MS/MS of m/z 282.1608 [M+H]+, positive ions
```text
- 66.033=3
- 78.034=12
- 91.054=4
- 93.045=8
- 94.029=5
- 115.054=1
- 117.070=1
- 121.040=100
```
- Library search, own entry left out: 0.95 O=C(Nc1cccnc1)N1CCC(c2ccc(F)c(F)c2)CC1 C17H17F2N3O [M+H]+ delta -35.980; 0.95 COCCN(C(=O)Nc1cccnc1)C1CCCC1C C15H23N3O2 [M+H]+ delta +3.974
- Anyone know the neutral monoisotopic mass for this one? 281.1528
- State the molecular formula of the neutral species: C17H19N3O
- Major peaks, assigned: 121.040 C6H5N2O+; 93.045 C5H5N2+; 78.034 C5H4N+
- What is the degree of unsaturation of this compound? 10
- Annotation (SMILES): C1CC(c2ccccc2)CCN1C(=O)Nc1cccnc1
- Instrument: Bruker timsTOF Pro 2
- Collision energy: 60 eV
- Collision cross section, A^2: 177.2
